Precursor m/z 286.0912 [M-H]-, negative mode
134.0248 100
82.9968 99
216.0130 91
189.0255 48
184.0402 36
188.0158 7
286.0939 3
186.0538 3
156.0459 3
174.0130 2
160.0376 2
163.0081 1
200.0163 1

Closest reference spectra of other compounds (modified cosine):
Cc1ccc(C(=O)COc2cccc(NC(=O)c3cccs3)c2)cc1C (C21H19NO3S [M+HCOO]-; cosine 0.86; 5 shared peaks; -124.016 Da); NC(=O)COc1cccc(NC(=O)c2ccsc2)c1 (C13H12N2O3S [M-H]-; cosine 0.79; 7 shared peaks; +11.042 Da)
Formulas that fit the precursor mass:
C10H16F3NO5 (+1.5 ppm), C16H17NO2S (+1.7 ppm), C10H19F2NO4S (-6.3 ppm), C9H20ClFN3O2P (+6.6 ppm), C8H13F4N5O2 (-7.2 ppm); 31 CHNOPSFCl formulas within 10 ppm
Molecular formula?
C16H17NO2S
Main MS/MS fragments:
216.0130 C11H6NO2S-; 134.0248 C7H4NO2-; 82.9968 C4H3S-
Structure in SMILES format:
O=C(Nc1cccc(OC2CCCC2)c1)c1ccsc1
Instrument:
Bruker timsTOF Pro 2
Which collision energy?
40 eV
CCS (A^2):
174.8
